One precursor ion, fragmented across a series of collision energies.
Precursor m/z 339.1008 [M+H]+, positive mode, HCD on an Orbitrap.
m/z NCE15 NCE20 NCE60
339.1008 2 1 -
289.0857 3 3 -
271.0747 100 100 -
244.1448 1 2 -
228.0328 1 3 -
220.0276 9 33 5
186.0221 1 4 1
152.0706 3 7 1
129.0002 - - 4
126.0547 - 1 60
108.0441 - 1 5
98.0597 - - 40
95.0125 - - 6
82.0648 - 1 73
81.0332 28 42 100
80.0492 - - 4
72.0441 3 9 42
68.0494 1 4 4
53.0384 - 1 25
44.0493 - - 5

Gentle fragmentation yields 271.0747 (C11H15N2O4S+) as the main ion, while stronger fragmentation makes 81.0332 (C5H5O+) the main ion.
formula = C15H18N2O5S
smiles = S(=O)(=O)(c1ccc(C(=O)N(C)C)o1)N(Cc1ccco1)C1CC1
